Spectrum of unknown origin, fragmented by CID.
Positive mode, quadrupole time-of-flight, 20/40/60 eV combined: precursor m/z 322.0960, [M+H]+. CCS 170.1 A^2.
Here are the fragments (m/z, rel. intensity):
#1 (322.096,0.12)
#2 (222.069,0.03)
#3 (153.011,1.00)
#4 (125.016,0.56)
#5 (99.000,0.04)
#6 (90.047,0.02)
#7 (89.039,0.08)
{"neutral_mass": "321.0880", "precursor_ion": "C15H17ClN3O3+", "fragments": "222.069 C12H13ClNO+, 153.011 C8H6ClO+, 125.016 C7H6Cl+, 89.039 C7H5+", "diagnostic_ions": "125.016 = chlorobenzyl", "formula": "C15H16ClN3O3", "rdbe": "9", "groups": "amide, benzene ring, pyrazole, aryl chloride", "smiles": "Cc1c(Cl)cccc1C(=O)NC1COCC1Oc1cn[nH]c1", "name": "3-chloro-2-methyl-N-[(3S,4S)-4-(1H-pyrazol-4-yloxy)oxolan-3-yl]benzamide"}
